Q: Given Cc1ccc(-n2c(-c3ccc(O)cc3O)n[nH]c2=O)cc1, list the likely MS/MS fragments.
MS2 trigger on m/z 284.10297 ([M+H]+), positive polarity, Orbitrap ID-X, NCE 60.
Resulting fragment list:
79.05389 46
91.05389 43
94.06478 45
95.06008 19
96.04408 100
106.05222 18
106.06480 100
107.07264 57
121.07572 35
124.03901 30
134.04724 73
149.07077 17
171.09160 32
172.09943 15
214.09766 36
226.08623 17
